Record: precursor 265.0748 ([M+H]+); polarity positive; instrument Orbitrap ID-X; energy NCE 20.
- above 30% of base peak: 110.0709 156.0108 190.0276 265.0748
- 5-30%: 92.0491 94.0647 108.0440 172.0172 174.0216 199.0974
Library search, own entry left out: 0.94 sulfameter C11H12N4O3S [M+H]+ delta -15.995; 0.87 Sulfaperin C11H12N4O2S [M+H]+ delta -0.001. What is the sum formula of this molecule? C11H12N4O2S. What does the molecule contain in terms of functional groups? aniline nitrogen; sulfonamide; benzene ring; pyrimidine. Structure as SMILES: c1(S(=O)(=O)Nc2nccc(C)n2)ccc(N)cc1. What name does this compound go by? sulfamerazine.
